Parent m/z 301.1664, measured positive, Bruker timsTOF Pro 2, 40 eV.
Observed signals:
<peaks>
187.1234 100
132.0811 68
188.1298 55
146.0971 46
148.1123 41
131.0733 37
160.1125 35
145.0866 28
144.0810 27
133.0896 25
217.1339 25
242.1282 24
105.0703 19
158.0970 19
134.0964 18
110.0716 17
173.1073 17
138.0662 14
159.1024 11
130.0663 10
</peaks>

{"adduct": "[M+H]+", "formula": "C16H20N4O2", "smiles": "Cc1ccc(C)c(N2CCN(C(=O)c3noc(C)n3)CC2)c1"}
